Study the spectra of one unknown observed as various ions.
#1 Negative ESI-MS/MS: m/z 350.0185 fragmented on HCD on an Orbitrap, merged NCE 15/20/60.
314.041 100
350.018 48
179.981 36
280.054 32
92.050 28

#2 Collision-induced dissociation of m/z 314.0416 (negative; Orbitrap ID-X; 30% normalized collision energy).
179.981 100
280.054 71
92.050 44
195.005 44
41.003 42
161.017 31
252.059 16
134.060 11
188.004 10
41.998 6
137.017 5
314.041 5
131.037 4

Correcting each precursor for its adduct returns 315.0491 from 350.0185 as [M+Cl]-, 315.0489 from 314.0416 as [M-H]-.
FORMULA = C15H13N3OS2
FRAGMENTS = from the [M+Cl]- precursor, 314.041 C15H12N3OS2-; 92.050 C6H6N-
SMILES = O=C(CSCc1ccc2nsnc2c1)Nc1ccccc1
NAME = 2-[(2,1,3-benzothiadiazol-5-ylmethyl)sulfanyl]-N-phenylacetamide
